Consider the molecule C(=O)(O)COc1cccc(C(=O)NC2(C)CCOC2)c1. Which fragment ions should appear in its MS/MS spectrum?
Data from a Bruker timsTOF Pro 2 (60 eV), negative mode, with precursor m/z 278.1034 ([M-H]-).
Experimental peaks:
strong (>30%): 92.025 [C6H4O-] 93.033 [C6H5O-] 118.030 [C7H4NO-] 119.033
weak (<5%): 190.088 [C11H12NO2-]
